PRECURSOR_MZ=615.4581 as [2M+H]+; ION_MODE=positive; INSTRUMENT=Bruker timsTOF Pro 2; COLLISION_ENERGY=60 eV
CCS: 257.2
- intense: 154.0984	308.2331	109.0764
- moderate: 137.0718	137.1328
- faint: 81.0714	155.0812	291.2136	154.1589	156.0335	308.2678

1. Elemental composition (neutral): C17H29N3O2
2. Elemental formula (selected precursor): C34H59N6O4+
3. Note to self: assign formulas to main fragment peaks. 308.2331 C17H30N3O2+, 154.0984 C7H12N3O+, 109.0764 C6H9N2+
4. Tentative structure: Cc1[nH]nc(C)c1CC(=O)NC1(CO)CC(C)CC(C)(C)C1
